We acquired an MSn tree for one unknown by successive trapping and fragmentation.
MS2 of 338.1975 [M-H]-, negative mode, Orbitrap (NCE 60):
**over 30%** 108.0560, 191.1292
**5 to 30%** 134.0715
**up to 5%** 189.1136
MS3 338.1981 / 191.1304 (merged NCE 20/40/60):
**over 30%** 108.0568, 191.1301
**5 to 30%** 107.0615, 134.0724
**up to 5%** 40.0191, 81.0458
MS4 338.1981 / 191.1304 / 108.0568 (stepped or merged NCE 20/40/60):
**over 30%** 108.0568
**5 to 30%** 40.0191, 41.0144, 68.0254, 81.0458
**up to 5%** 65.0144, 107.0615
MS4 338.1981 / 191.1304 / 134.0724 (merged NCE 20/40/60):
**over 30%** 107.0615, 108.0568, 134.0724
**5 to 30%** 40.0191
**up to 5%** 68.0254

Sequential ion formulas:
C19H24N5O-, minus C9H9NO gives C10H15N4-, minus C5H9N gives C5H6N3-
C19H24N5O-, minus C9H9NO gives C10H15N4-, minus C3H7N gives C7H8N3-
FORMULA	C19H25N5O
SMILES	Cc1cc(NC2CCN(C(=O)Nc3ccc(C)c(C)c3)CC2)ncn1
NAME	N-(3,4-Dimethylphenyl)-4-[(6-methylpyrimidin-4-yl)amino]piperidine-1-carboxamide
